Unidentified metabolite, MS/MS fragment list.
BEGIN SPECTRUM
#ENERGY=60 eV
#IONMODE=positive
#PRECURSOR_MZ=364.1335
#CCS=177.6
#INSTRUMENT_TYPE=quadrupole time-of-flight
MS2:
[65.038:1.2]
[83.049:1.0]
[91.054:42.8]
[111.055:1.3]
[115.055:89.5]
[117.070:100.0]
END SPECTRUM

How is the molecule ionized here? [M+H]+. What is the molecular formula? C17H21N3O4S. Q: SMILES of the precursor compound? c12ccccc1CC(S(=O)(=O)NCC1CCC(c3nc(C)no3)O1)C2.
